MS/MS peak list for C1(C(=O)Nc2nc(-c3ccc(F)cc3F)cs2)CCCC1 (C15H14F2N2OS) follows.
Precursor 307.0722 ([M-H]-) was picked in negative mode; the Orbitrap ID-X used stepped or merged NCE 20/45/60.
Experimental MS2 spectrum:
137.0712 21
189.9996 18 C9H3FN2S-
191.0075 43 C9H4FN2S-
211.0138 8 C9H5F2N2S-
287.0652 12 C15H12FN2OS-
307.0720 100 C15H13F2N2OS-
